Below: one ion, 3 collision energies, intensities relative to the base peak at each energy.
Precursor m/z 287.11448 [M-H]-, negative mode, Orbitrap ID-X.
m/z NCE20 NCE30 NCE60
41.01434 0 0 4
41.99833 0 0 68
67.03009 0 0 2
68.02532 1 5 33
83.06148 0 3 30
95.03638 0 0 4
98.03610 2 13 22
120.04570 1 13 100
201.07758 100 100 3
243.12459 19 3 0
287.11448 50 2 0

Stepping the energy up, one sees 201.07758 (C10H9N4O-) lose its lead to 120.04570 (C7H6NO-).
{"fragments": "243.12459 C13H15N4O-, 201.07758 C10H9N4O-, 120.04570 C7H6NO-, 68.02532 C2H2N3-, 41.99833 CNO-", "formula": "C14H16N4O3", "smiles": "c1ccc(C(=O)NCc2ncnn2C(C)C)cc1C(=O)O"}
